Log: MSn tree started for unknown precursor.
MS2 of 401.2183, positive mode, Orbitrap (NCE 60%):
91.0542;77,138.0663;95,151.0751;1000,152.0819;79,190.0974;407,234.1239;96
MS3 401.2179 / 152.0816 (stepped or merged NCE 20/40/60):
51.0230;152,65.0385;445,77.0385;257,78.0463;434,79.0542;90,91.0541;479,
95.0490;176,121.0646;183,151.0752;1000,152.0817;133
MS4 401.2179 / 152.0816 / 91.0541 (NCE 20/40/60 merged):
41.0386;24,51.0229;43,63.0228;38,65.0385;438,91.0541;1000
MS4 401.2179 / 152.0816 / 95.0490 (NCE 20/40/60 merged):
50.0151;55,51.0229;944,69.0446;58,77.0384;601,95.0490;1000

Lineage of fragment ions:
C21H29N4O4+, minus C14H19NO3 gives C7H10N3O+, minus H3N3O gives C7H7+
C21H29N4O4+, minus C14H19NO3 gives C7H10N3O+, minus CH3N3 gives C6H7O+
ADDUCT	[M+H]+
FORMULA	C21H28N4O4
SMILES	COc1cc(CNC(=O)CC2CCN(c3ccnc(OC)n3)CC2)cc(OC)c1
NAME	N-[(3,5-DIMETHOXYPHENYL)METHYL]-2-[1-(2-METHOXYPYRIMIDIN-4-YL)PIPERIDIN-4-YL]ACETAMIDE
